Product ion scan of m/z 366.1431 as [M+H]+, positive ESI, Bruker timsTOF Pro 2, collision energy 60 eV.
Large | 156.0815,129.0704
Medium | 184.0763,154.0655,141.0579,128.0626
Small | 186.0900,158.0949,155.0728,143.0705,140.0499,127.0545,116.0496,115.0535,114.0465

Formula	C18H18F3N3O2
Groups	amide; benzene ring; pyridine; trifluoromethyl
Name	N-{[1-(2,7-dimethylquinoline-3-carbonyl)azetidin-3-yl]methyl}-2,2,2-trifluoroacetamide
Smiles	Cc1ccc2cc(C(=O)N3CC(CNC(=O)C(F)(F)F)C3)c(C)nc2c1
